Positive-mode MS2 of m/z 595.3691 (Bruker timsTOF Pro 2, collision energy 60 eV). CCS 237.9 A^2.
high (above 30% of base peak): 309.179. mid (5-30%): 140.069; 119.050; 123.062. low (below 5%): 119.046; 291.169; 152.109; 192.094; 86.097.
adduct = [2M+Na]+
neutral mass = 286.1893
formula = C14H26N2O4
fragments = 309.179 C14H26N2NaO4+, 140.069 C5H11NNaO2+
smiles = CC1(C)CCC(CNC(=O)N2CCOCC2CO)OC1
